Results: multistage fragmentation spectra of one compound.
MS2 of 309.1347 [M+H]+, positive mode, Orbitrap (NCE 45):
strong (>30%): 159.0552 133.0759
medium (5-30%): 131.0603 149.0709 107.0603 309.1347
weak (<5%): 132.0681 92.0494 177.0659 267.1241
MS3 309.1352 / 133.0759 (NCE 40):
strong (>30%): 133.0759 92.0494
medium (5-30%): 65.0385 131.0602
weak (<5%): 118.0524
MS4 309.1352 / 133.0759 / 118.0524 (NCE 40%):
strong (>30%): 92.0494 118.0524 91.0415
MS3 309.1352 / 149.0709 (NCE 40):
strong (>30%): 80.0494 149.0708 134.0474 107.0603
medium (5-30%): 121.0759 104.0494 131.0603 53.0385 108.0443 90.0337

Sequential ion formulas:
C17H17N4O2+, minus C9H8N2O2 gives C8H9N2+, minus CH3 gives C7H6N2+
C17H17N4O2+, minus C9H8N2O gives C8H9N2O+
- Give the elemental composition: C17H16N4O2
- Inferred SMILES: CC(=O)Nc1ccc(NC(=O)c2cccc3ncn(C)c23)cc1
